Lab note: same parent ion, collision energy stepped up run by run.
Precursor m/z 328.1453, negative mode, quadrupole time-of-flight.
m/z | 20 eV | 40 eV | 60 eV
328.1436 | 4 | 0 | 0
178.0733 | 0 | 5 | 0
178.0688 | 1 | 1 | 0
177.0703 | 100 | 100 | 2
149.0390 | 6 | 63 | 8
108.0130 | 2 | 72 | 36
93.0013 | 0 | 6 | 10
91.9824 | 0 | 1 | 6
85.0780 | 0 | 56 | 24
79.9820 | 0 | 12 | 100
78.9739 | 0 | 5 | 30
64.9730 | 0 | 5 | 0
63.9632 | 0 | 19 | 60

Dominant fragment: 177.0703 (C6H13N2O2S-) at low energy, 79.9820 (H2NO2S-) at high energy.
Which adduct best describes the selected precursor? [M-H]-
What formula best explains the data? C13H23N5O3S
Suggested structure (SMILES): CCc1nn(C)cc1NC(=O)N1CCN(S(=O)(=O)CC)CC1
